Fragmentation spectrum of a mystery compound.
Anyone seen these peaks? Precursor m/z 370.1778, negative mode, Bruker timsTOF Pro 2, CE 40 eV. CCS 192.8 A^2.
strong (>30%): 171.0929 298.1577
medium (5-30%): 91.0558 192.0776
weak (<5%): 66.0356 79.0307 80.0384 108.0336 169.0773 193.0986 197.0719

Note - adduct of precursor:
[M-H]-
What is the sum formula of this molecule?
C20H25N3O4
2D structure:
C(CN(C(=O)c1cnn(Cc2ccccc2)c1C)C1CCOCC1)C(=O)O
